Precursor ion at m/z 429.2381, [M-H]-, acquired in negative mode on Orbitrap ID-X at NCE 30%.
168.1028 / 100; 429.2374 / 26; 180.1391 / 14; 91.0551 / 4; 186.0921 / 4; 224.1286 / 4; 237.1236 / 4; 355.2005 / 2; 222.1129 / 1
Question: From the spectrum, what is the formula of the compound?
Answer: C24H34N2O5
Question: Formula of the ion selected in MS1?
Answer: C24H33N2O5-
Question: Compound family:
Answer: Amino acids, peptides, and analogues
Question: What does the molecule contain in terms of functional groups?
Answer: carboxylic acid, ester, amide, secondary amine, benzene ring, pyrrolidine
Question: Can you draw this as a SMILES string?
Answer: CCOC(=O)C(CCc1ccccc1)NC(C)C(=O)N1C(C(=O)O)CC2CCCCC21
Question: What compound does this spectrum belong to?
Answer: trandolapril
